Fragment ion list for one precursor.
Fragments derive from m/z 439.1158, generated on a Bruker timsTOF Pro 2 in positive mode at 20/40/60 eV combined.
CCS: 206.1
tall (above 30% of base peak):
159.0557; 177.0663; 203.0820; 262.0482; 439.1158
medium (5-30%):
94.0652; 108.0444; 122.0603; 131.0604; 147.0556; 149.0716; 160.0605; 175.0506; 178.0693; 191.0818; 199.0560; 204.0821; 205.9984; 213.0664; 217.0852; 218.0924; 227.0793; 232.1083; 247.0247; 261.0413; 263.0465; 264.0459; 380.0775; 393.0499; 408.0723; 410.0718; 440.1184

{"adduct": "[M+H]+", "formula": "C20H18ClF3N4O2", "smiles": "Cc1cc(C(=O)N2CCN(c3ccc(C(F)(F)F)cc3Cl)CC2)c2c(C)noc2n1"}
